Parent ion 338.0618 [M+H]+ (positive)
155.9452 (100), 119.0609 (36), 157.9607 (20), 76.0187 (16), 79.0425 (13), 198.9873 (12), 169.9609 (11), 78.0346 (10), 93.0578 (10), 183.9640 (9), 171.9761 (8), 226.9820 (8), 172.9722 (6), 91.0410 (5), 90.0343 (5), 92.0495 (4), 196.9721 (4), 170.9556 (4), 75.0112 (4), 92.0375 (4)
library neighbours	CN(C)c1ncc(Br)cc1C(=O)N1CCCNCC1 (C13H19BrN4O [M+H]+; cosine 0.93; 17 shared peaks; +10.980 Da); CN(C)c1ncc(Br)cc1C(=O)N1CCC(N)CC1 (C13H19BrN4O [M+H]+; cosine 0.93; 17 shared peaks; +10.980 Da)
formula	C13H16BrN5O
fragments	226.9820 C8H8BrN2O+; 198.9873 C7H8BrN2+; 196.9721 C7H6BrN2+; 183.9640 C6H5BrN2+; 169.9609 C6H5BrN+; 157.9607 C5H5BrN+; 155.9452 C5H3BrN+; 119.0609 C7H7N2+
smiles	CN(C)c1ncc(Br)cc1C(=O)N(C)c1cnn(C)c1
instrument	Bruker timsTOF Pro 2
collision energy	60 eV
ccs	166.2
